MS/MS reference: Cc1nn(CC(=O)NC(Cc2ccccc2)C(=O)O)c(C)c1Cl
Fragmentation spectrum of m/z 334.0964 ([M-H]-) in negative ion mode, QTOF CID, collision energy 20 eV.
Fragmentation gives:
#Product m/z,Abund,annotation
129.022,0.09,C5H6ClN2-
143.038,0.12,C6H8ClN2-
147.045,0.06,C9H7O2-
164.072,0.44,C9H10NO2-
186.044,0.12,C7H9ClN3O-
198.044,0.03,C8H9ClN3O-
290.106,0.22,C15H17ClN3O-
334.097,1.00,C16H17ClN3O3-
Collision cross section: 178.3
